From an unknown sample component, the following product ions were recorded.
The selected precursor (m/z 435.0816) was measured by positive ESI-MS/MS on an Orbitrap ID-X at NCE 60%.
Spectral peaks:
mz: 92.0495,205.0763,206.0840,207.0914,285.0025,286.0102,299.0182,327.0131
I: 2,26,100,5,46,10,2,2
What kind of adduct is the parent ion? [M+H]+. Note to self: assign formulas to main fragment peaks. 286.0102 C14H11BrN2+, 285.0025 C14H10BrN2+, 207.0914 C14H11N2+, 206.0840 C14H10N2+, 205.0763 C14H9N2+. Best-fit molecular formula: C22H19BrN4O. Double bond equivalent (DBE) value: 15. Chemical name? 3-[2-(4-BROMOPHENYL)IMIDAZO[1,2-A]PYRIDIN-3-YL]-N-[(PYRIDIN-3-YL)METHYL]PROPANAMIDE. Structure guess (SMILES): O=C(CCc1c(-c2ccc(Br)cc2)nc2ccccn12)NCc1cccnc1.
